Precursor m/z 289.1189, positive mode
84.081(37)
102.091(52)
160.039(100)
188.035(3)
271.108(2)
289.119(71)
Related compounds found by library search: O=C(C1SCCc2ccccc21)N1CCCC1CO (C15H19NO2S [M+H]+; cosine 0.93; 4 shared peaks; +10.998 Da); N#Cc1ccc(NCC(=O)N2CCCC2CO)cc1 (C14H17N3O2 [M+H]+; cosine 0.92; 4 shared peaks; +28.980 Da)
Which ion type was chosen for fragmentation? [M+H]+
Q: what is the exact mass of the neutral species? 288.1110
What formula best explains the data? C15H16N2O4
Peak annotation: 160.039 C9H6NO2+; 102.091 C5H12NO+; 84.081 C5H10N+
Proposed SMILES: c12ccccc1C(=O)N(CC(=O)N1CC(O)(CC)C1)C2=O
Instrument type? Orbitrap ID-X
Energy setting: NCE 20
